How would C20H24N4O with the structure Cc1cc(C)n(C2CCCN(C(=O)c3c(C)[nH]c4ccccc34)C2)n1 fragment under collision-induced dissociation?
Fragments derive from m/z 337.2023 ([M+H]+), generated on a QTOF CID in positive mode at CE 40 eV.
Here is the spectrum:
> 30 %: [84.0812 158.0610]
5–30 %: [130.0660 180.1502]
CCS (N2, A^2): 179.9
